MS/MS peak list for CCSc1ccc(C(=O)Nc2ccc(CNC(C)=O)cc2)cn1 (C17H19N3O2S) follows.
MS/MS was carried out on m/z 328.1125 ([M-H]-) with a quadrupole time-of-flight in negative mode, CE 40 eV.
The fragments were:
| mz | Intensity | label |
| ----- | ----- | ----- |
| 92.0503 | 5 | C6H6N- |
| 110.0054 | 10 |  |
| 118.0288 | 10 |  |
| 119.0618 | 3 | C7H7N2- |
| 138.0368 | 37 |  |
| 189.0678 | 90 | C10H9N2O2- |
| 211.0405 | 3 |  |
| 227.0293 | 5 | C12H7N2OS- |
| 230.0479 | 4 |  |
| 240.0391 | 3 | C13H8N2OS- |
| 241.0400 | 10 |  |
| 257.0747 | 7 |  |
| 298.0659 | 100 | C15H12N3O2S- |
| 300.0839 | 3 | C15H14N3O2S- |
| 328.1188 | 3 |  |
